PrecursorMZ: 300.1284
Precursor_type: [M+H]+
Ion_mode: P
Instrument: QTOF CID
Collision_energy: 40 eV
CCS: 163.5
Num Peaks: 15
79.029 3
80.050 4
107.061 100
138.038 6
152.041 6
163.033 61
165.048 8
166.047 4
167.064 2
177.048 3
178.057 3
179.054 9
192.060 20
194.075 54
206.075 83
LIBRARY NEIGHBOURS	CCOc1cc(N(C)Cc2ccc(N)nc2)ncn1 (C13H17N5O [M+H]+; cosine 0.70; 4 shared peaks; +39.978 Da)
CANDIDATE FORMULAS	C15H17N5S (+2.2 ppm), C11H22FNO5S (+2.8 ppm), C14H22ClN3S (-3.9 ppm), C9H19F2N5O2S (-5.4 ppm), C7H16ClF2N9 (+8.7 ppm); 29 CHNOPSFCl formulas within 10 ppm
FORMULA	C15H17N5S
FRAGMENTS	206.075 C10H12N3S+; 163.033 C8H7N2S+; 107.061 C6H7N2+
NAME	N,5,6-trimethyl-N-[2-(pyrazin-2-yl)ethyl]thieno[2,3-d]pyrimidin-4-amine
SMILES	Cc1sc2ncnc(N(C)CCc3cnccn3)c2c1C
